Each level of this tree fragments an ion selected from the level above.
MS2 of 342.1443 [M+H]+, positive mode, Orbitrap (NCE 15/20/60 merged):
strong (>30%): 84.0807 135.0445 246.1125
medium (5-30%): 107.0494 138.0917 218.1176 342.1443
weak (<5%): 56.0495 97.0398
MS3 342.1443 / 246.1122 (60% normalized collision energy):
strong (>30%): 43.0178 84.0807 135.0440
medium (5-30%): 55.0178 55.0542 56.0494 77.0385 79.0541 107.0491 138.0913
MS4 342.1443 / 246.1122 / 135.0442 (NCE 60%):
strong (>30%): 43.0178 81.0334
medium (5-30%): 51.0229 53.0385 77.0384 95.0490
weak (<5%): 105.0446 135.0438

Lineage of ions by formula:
C18H20N3O4+, minus C4H4N2O gives C14H16NO3+, minus C6H9NO gives C8H7O2+
What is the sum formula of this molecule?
C18H19N3O4
Enter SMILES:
O=C(C1COc2ccccc2O1)N1CCCC(Oc2cnccn2)C1
